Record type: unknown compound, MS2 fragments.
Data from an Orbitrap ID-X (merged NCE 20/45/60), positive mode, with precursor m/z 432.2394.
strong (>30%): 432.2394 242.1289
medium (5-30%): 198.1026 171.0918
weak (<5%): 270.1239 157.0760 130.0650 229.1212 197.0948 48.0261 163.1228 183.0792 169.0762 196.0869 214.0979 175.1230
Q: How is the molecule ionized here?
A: [M+H]+
Q: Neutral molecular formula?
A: C25H29N5O2
Q: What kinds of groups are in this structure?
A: amide, aniline nitrogen, benzene ring, piperazine, morpholine, pyrazole
Q: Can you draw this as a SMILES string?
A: O=C(Cn1cc(-c2ccccc2)c(N2CCOCC2)n1)N1CCN(c2ccccc2)CC1
